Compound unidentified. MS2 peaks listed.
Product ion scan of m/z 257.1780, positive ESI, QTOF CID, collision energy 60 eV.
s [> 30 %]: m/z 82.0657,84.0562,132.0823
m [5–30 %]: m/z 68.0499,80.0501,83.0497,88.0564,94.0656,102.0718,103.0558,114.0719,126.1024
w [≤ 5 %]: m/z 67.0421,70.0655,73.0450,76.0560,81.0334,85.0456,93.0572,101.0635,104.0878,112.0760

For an [M+H]+ ion, the uncharged species has mass 257.1780 - 1.0073 = 256.1707 Da.
Candidates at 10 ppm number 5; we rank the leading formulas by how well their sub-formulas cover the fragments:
C12H21FN4O +3.1 ppm, 100%
C15H20N4 +7.5 ppm, 79%
C12H24N4S -5.6 ppm, 55%
C14H25ClN2 +0.4 ppm, 22%
No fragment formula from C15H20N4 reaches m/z 88.0564, yet C12H21FN4O explains it as C4H7FN+.
The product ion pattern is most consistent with C12H21FN4O (mass error +3.1 ppm, RDBE 4).
Annotated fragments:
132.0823 C6H11FNO+, loss of C6H11N3
126.1024 C6H12N3+, loss of C6H10FNO
114.0719 C6H9FN+, loss of C6H13N3O
102.0718 C5H9FN+, loss of C7H13N3O
94.0656 C6H8N+, loss of C6H14FN3O
88.0564 C4H7FN+, loss of C8H15N3O
84.0562 C3H6N3+, loss of C9H16FNO
83.0497 C5H7O+, loss of C7H15FN4
82.0657 C5H8N+, loss of C7H14FN3O
Substructures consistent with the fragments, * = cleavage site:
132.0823 *CN1CC(F)CC1CO
126.1024 *c1nnc(C)n1CCC
114.0719 *CC1CC(F)CN1C*
88.0564 *C1CC(F)CN1*
ID: CCCn1c(C)nnc1CN1CC(F)CC1CO  FORMULA: C12H21FN4O
